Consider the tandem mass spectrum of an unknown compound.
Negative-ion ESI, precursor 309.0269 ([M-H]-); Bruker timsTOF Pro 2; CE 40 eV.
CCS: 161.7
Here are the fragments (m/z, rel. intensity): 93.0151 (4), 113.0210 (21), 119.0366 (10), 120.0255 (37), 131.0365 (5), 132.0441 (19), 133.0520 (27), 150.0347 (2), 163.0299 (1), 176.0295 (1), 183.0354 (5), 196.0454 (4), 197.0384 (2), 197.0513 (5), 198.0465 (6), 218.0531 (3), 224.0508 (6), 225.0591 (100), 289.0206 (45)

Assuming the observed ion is [M-H]-, M is 309.0269 + 1.0073 = 310.0342 Da.
Entry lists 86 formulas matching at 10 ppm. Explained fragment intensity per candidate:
C13H12FN2O2PS +0.2 ppm, 100%
C9H9F3N4O3S -1.8 ppm, 100%
C12H8F2N4O2S +1.8 ppm, 100%
C10H13F2N2O3PS -3.5 ppm, 100%
C7H9ClF2N8S +4.6 ppm, 99%
Both C12H8F2N4O2S and C9H9F3N4O3S account for the product ions equally. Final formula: C12H8F2N4O2S (+1.8 ppm, RDBE 10).
Product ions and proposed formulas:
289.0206 C12H6FN4O2S-, loss of hydrogen fluoride (FH)
133.0520 C6H5N4-, loss of C6H2F2O2S
131.0365 C6H3N4-, loss of C6H4F2O2S
113.0210 C6H3F2-, loss of C6H4N4O2S
93.0151 C6H2F-, loss of C6H5FN4O2S
These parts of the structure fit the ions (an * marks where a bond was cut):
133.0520 *Nc1ccc2nncn2c1
131.0365 *Nc1ccc2nncn2c1
113.0210 *c1ccc(F)cc1F
Final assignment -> 2,4-difluoro-N-{[1,2,4]triazolo[4,3-a]pyridin-6-yl}benzene-1-sulfonamide, C12H8F2N4O2S, c1cc2nncn2cc1NS(=O)(=O)c1ccc(F)cc1F
Isomers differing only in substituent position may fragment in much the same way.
